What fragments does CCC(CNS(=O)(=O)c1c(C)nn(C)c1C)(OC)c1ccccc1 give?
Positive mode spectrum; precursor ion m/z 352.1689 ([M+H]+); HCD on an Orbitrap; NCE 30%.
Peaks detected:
# mz, Rel. Int.
110.084, 14
131.085, 8
147.104, 6
148.112, 6
173.038, 92
175.053, 16
320.142, 100
352.168, 7
